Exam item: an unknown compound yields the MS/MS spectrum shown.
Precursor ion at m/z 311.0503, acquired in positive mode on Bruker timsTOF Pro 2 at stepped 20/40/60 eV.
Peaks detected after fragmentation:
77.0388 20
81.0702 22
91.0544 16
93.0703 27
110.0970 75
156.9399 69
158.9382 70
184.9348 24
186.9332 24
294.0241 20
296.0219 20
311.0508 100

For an [M+H]+ ion, the uncharged species has mass 311.0503 - 1.0073 = 310.0430 Da.
Elemental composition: C12H15BrN4O, +0.3 ppm, RDBE 7.
Product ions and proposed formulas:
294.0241 C12H13BrN3O+, loss of ammonia (H3N)
184.9348 C5H2BrN2O+, loss of C7H14N2
156.9399 C4H2BrN2+, loss of C8H14N2O
110.0970 C7H12N+, loss of C5H4BrN3O
93.0703 C7H9+, loss of C5H7BrN4O
81.0702 C6H9+, loss of C6H7BrN4O
77.0388 C6H5+, loss of C6H11BrN4O
Annotated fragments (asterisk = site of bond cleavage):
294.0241 *C12CCCC1CN(C(=O)c1ncc(Br)cn1)C2
184.9348 *C(=O)c1ncc(Br)cn1
156.9399 *c1ncc(Br)cn1
It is 2-(5-bromopyrimidine-2-carbonyl)-octahydrocyclopenta[c]pyrrol-3a-amine, C12H15BrN4O; SMILES string NC12CCCC1CN(C(=O)c1ncc(Br)cn1)C2.
Because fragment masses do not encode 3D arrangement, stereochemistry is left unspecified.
